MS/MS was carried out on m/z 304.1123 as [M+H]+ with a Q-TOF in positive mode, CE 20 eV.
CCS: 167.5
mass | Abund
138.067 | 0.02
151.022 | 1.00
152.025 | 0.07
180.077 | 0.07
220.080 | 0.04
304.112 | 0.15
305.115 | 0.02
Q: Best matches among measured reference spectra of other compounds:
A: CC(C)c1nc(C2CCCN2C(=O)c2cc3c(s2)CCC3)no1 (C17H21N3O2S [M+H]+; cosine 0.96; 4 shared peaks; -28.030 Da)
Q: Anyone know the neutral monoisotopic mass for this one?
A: 303.1041
Q: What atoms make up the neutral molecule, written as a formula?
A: C15H17N3O2S
Q: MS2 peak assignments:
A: 220.080 C12H14NOS+, 180.077 C8H10N3O2+, 151.022 C8H7OS+
Q: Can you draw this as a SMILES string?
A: Cc1nc(C2CCCN2C(=O)c2cc3c(s2)CCC3)no1
Q: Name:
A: 3-(1-{4H,5H,6H-cyclopenta[b]thiophene-2-carbonyl}pyrrolidin-2-yl)-5-methyl-1,2,4-oxadiazole
